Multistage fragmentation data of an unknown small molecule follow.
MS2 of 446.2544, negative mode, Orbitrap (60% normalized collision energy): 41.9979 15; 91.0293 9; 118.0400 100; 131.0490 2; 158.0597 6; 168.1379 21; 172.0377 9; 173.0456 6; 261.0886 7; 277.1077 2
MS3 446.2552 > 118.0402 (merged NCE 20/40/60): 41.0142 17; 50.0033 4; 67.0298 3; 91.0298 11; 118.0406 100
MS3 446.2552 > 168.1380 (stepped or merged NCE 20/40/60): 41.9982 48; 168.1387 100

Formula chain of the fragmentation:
C26H32N5O2- -(C20H28N2O2)-> C6H4N3-
- In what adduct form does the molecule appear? [M-H]-
- What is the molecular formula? C26H33N5O2
- Can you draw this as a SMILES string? CC(C)C1CCC(C(=O)NC(Cc2ccccc2)C(=O)NCc2nnc3ccccn23)CC1
